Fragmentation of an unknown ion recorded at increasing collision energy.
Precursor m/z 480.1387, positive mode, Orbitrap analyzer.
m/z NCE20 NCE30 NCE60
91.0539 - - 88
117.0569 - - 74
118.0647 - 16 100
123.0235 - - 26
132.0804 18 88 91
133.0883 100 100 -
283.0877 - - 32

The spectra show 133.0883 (C9H11N+) as the strongest signal at low energy, with 118.0647 (C8H8N+) taking its place at high energy.
Adduct	[M+H]+
Fragments	283.0877 C16H12FN2O2+; 133.0883 C9H11N+; 132.0804 C9H10N+; 123.0235 C7H4FO+; 118.0647 C8H8N+; 117.0569 C8H7N+; 91.0539 C7H7+
Formula	C25H22FN3O4S
Smiles	CC1Cc2ccccc2N1S(=O)(=O)c1ccc(F)c(C(=O)Nc2ccc3c(c2)CCC(=O)N3)c1
